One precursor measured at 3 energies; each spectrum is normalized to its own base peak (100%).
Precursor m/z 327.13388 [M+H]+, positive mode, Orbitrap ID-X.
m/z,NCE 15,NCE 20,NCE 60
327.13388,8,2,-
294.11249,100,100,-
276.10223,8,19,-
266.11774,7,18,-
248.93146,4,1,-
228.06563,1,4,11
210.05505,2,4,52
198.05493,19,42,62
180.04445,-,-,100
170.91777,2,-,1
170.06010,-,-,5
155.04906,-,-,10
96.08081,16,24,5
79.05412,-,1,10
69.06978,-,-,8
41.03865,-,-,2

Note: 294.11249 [C18H16NO3+] is the top peak at low CE, replaced by 180.04445 [C12H6NO+] once the energy is high.
{"fragments": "294.11249 C18H16NO3+; 276.10223 C18H14NO2+; 266.11774 C17H16NO2+; 210.05505 C13H8NO2+; 198.05493 C12H8NO2+; 180.04445 C12H6NO+; 96.08081 C6H10N+", "formula": "C18H18N2O4", "class": "Isoquinolones and derivatives", "smiles": "O=C(CCCCCN1C(=O)c2cccc3cccc(c23)C1=O)NO", "name": "scriptaid"}
